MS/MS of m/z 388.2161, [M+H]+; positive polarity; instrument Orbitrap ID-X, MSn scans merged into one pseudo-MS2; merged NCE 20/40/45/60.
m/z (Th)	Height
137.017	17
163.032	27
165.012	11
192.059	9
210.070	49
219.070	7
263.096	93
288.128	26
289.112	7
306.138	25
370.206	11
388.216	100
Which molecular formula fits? C20H29N5OS. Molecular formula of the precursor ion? C20H30N5OS+. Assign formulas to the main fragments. 370.206 C20H28N5S+; 306.138 C14H20N5OS+; 289.112 C14H17N4OS+; 288.128 C14H18N5S+; 263.096 C12H15N4OS+; 219.070 C10H11N4S+; 192.059 C9H10N3S+; 163.032 C8H7N2S+. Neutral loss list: H2O (water) to 370.206. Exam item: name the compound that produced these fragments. 2-(4-CYCLOHEXYLPIPERAZINE-1-CARBONYL)-N,N,5-TRIMETHYLTHIENO[3,4-D]PYRIMIDIN-4-AMINE. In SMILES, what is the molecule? s1cc2nc(C(=O)N3CCN(C4CCCCC4)CC3)nc(N(C)C)c2c1C.
